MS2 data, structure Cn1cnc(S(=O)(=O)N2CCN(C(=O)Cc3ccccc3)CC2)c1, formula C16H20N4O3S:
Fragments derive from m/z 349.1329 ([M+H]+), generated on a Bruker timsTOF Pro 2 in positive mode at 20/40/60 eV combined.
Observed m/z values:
- [231.0918, 1.00]
- [349.1332, 0.96] C16H21N4O3S+
- [91.0545, 0.92] C7H7+
- [83.0606, 0.45] C4H7N2+
- [85.0762, 0.12] C4H9N2+
- [233.0888, 0.07]
- [149.0388, 0.04]
- [147.0227, 0.04]
CCS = 167.9
